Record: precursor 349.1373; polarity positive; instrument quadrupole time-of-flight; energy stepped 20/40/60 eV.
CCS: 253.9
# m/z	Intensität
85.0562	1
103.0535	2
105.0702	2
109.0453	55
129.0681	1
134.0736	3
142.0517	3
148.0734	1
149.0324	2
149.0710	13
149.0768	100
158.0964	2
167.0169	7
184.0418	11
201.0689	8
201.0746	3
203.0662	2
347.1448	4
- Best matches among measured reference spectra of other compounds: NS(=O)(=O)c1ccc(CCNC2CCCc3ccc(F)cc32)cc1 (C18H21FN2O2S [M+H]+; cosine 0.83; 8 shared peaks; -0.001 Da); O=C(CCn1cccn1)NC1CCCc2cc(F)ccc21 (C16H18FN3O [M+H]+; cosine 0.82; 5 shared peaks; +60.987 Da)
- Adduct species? [M+H]+
- So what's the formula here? C18H21FN2O2S
- PRECURSOR_FORMULA: C18H22FN2O2S+
- Formula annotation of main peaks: 201.0689 C8H13N2O2S+, 184.0418 C8H10NO2S+, 167.0169 C8H7O2S+, 149.0768 C10H10F+, 109.0453 C7H6F+
- Elucidated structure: CC1Cc2ccc(F)cc2C1NCCc1ccc(S(N)(=O)=O)cc1
